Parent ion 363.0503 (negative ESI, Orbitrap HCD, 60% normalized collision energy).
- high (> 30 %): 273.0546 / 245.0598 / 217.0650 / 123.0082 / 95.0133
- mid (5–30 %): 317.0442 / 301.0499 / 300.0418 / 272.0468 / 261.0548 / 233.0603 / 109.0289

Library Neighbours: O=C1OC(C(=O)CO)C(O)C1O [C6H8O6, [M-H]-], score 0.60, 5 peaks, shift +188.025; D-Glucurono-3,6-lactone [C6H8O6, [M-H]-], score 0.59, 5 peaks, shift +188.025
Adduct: [M-H]-
Formula: C20H12O7
Precursor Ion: C20H11O7-
Fragments: 317.0442 C19H9O5-; 301.0499 C19H9O4-; 300.0418 C19H8O4-; 273.0546 C18H9O3-; 272.0468 C18H8O3-; 123.0082 C6H3O3-; 109.0289 C6H5O2-; 95.0133 C5H3O2-
Class: Organoheterocyclic compounds > Benzopyrans > 1-benzopyrans
Smiles: O=C1OC2(c3ccccc31)c1ccc(O)c(O)c1Oc1c2ccc(O)c1O
Name: Gallein
